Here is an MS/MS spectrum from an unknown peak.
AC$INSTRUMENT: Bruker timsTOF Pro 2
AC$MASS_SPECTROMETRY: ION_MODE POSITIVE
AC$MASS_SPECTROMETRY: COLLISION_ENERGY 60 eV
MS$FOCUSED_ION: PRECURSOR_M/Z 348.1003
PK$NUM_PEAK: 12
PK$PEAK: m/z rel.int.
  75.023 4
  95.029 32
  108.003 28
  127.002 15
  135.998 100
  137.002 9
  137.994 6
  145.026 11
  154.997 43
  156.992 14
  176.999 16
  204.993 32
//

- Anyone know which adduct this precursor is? [M+H]+
- Composition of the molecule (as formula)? C14H16F3N3O2S
- Structure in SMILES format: NC(=O)N1CCCN(C(=O)c2ccccc2SC(F)(F)F)CC1
- Any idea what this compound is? 4-{2-[(trifluoromethyl)sulfanyl]benzoyl}-1,4-diazepane-1-carboxamide
